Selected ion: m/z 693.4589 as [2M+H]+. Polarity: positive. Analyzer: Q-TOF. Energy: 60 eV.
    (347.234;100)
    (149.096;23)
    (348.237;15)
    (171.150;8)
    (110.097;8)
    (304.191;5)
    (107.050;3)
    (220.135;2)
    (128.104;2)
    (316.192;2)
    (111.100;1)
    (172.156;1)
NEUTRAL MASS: 346.2256
FORMULA: C20H30N2O3
GROUPS: amide; phenol; tertiary amine; benzene ring; piperidine; morpholine
SMILES: CN1CCC2(CC1)CN(C(=O)C(C)(C)Cc1ccc(O)cc1)CCO2
